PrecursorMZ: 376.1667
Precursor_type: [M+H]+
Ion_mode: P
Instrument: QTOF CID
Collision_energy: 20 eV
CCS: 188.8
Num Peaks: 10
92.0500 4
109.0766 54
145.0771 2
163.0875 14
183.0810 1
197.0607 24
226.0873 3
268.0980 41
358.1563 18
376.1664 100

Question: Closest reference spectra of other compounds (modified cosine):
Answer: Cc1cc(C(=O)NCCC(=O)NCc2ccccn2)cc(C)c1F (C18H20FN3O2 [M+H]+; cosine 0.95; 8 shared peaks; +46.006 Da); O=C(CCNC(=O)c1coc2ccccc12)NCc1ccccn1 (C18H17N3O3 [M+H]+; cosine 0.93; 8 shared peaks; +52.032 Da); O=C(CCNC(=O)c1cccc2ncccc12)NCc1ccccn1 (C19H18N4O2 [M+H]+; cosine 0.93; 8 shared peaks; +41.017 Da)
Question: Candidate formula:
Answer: C22H21N3O3
Question: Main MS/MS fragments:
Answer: 358.1563 C22H20N3O2+, 268.0980 C16H14NO3+, 197.0607 C13H9O2+, 163.0875 C9H11N2O+, 109.0766 C6H9N2+
Question: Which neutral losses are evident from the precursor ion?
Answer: H2O (water) to 358.1563
Question: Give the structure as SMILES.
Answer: O=C(CCNC(=O)c1cccc(Oc2ccccc2)c1)NCc1ccccn1
